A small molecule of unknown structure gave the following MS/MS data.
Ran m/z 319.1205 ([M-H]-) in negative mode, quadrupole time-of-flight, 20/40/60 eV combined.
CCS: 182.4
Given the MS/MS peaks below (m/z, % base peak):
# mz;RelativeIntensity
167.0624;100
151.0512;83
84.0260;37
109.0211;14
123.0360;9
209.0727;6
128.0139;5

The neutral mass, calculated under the [M-H]- assumption, is 319.1205 + 1.0073 = 320.1278 Da.
Mass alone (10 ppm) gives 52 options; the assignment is C15H17FN4O3, error -2.2 ppm, RDBE 9.
MS2 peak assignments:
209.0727 C10H10FN2O2-, loss of C5H6N2O
167.0624 C8H8FN2O-, loss of C7H8N2O2
151.0512 C7H7N2O2-, loss of C8H9FN2O
123.0360 C6H4FN2-, loss of C9H12N2O3
109.0211 C5H2FN2-, loss of C10H14N2O3
84.0260 C4H3FN-, loss of C11H13N3O3
The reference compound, CC1CN(C(=O)c2cc(F)c[nH]2)CC(c2nc(C3CC3)no2)O1, has the formula C15H17FN4O3.
